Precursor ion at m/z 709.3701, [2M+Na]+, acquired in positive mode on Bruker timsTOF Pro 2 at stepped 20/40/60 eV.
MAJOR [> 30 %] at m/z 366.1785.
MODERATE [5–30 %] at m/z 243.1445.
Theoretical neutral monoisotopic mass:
343.1896
Based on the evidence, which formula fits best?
C19H25N3O3
Notes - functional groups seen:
amide, methoxy, tertiary amine, benzene ring, piperazine
Translate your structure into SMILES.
C1CN(C(=O)Cc2cc(C)on2)CCN1C(C)c1ccccc1OC
